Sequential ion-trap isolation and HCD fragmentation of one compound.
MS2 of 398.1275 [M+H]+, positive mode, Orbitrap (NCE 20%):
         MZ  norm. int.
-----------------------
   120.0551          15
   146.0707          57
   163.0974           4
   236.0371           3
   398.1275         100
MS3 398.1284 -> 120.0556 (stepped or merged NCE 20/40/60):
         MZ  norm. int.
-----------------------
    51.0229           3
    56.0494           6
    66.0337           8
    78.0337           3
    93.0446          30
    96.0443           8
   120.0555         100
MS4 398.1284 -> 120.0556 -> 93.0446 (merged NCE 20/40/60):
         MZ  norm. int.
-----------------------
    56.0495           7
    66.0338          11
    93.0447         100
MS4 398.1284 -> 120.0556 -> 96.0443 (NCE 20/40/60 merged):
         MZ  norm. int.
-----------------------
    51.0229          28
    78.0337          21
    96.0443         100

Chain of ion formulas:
C19H20N5O3S+ -(C13H14N2O3S)-> C6H6N3+ -(CHN)-> C5H5N2+
Formula: C19H19N5O3S
What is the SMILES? CC(NS(=O)(=O)c1cc2c3c(c1)CC(=O)N3CCC2)c1nnc2ccccn12
